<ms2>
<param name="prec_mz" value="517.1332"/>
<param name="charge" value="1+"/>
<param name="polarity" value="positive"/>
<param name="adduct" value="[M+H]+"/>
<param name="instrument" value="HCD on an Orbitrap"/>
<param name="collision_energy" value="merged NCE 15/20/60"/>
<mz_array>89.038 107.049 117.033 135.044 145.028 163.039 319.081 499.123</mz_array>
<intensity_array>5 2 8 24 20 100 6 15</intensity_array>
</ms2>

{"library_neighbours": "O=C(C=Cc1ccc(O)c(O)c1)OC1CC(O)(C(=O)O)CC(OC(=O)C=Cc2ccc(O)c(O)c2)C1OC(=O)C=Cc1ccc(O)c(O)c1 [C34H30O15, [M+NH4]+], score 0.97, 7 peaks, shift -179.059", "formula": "C25H24O12", "diagnostic_ions": "163.039 = caffeoyl acylium", "class": "Organic oxygen compounds > Organooxygen compounds > Alcohols and polyols", "np_class": "Shikimates and Phenylpropanoids; Phenylpropanoids (C6-C3); Cinnamic acids and derivatives", "name": "Dicaffeoylquinic acid", "smiles": "O=C(C=Cc1ccc(O)c(O)c1)OC1CC(O)(C(=O)O)CC(OC(=O)C=Cc2ccc(O)c(O)c2)C1O", "reported_from": "Ipomoea batatas, Solidago canadensis, Pyrus communis, Phagnalon rupestre and 43 more"}
